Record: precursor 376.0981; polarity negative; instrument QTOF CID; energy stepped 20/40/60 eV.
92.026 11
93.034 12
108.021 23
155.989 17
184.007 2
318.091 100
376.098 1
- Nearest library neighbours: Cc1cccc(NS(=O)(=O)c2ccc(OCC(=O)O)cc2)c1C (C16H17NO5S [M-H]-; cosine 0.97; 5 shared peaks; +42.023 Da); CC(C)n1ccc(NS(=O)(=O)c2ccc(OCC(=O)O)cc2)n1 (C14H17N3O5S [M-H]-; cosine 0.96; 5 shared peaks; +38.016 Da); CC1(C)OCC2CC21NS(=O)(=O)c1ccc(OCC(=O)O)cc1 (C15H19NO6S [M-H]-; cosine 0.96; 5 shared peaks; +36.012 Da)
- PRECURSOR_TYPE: [M-H]-
- Deduce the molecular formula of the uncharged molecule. C17H19N3O5S
- Fragmentation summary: 318.091 C15H16N3O3S-, 93.034 C6H5O-
- Compound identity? 2-(4-{[4-(1-methyl-1H-pyrazol-5-yl)-1,2,3,6-tetrahydropyridin-1-yl]sulfonyl}phenoxy)acetic acid
- Propose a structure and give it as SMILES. Cn1nccc1C1=CCN(S(=O)(=O)c2ccc(OCC(=O)O)cc2)CC1
